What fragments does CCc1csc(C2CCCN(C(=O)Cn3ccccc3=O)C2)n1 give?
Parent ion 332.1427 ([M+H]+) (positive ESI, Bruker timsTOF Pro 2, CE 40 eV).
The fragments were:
136.040   100 | 108.045   97 | 197.111   44 | 168.085   41 | 80.050   35 | 140.053   10 | 128.053   6 | 78.035   4 | 154.069   3
